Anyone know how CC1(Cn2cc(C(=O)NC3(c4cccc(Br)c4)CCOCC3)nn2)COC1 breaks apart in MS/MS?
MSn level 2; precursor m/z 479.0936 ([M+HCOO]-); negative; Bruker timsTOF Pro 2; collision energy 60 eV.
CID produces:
strong (>30%): 78.919
medium (5-30%): 329.022 168.083 136.064 124.076 121.040 94.067 92.048
